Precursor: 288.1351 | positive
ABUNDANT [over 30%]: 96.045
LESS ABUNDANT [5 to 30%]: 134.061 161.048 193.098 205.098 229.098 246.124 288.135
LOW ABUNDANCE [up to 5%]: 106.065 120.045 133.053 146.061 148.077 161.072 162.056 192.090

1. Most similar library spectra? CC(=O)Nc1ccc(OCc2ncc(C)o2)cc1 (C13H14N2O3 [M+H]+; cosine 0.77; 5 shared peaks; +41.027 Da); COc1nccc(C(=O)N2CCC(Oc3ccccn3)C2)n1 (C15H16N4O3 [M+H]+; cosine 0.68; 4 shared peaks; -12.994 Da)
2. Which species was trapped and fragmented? [M+H]+
3. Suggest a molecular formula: C15H17N3O3
4. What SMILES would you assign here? o1c(CN2CC(C(=O)NC)Oc3ccccc32)cnc1C
5. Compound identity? N-methyl-4-[(2-methyl-1,3-oxazol-5-yl)methyl]-3,4-dihydro-2H-1,4-benzoxazine-2-carboxamide
6. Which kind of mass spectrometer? Bruker timsTOF Pro 2
7. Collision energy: stepped 20/40/60 eV
8. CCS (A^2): 163.2
